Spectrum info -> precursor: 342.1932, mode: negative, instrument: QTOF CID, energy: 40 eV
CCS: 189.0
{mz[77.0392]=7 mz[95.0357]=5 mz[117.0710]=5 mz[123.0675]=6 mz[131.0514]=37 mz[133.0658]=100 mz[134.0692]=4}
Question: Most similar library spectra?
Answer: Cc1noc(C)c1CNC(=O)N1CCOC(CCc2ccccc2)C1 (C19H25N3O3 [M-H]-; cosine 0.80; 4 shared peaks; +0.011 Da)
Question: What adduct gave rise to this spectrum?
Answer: [M-H]-
Question: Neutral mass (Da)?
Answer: 343.2008
Question: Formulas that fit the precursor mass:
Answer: C18H25N5O2 (-1.0 ppm), C13H28F3N5S (-3.7 ppm), C15H26FN5O3 (-4.3 ppm), C11H30N5O5P (+5.9 ppm), C16H24F3N5 (+6.1 ppm); 27 CHNOPSFCl formulas within 10 ppm
Question: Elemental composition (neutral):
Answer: C18H25N5O2
Question: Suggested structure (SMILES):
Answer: CCn1cnnc1CNC(=O)N1CCOC(CCc2ccccc2)C1
